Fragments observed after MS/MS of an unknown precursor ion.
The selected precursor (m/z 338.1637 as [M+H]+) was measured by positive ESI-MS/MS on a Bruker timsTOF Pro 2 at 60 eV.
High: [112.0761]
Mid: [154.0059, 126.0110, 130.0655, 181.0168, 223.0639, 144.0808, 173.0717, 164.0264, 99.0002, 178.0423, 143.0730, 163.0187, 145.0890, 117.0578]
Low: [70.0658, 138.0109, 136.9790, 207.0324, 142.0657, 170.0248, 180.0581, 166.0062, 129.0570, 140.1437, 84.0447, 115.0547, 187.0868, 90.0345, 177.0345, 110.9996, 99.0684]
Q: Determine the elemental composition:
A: C17H24ClN3O2
Q: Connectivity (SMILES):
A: CC(C)(C)CN1CCCC(Nc2ccc(Cl)c(C(N)=O)c2)C1=O
